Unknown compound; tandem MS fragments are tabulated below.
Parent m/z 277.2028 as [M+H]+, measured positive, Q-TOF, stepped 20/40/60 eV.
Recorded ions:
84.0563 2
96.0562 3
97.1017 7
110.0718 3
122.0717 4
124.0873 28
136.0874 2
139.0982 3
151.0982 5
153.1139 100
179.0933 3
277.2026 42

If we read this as [M+H]+, the neutral should be 277.2028 - 1.0073 = 276.1955 Da.
There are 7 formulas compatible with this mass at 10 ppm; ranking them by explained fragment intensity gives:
C15H24N4O +1.9 ppm, 100%
C13H29N2O2P -4.1 ppm, 100%
C8H21FN10 +7.4 ppm, 94%
Tied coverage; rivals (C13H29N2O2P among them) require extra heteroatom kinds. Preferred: C15H24N4O, +1.9 ppm, RDBE 6.
Interpreting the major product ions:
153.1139 C7H13N4+, loss of C8H12O
151.0982 C7H11N4+, loss of C8H14O
139.0982 C6H11N4+, loss of C9H14O
124.0873 C6H10N3+, loss of C9H15NO
122.0717 C6H8N3+, loss of C9H17NO
110.0718 C5H8N3+, loss of C10H17NO
97.1017 C7H13+, loss of C8H12N4O
Which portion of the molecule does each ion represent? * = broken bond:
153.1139 *N1CCC(c2n[nH]c(C)n2)C1
151.0982 *N1CCC(c2n[nH]c(C)n2)C1
139.0982 *c1nc(C2CCN(*)C2)n[nH]1
97.1017 *C1CC1CC(C)C
The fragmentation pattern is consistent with Cc1nc(C2CCN(C(=O)C3CC3CC(C)C)C2)n[nH]1, formula C15H24N4O.
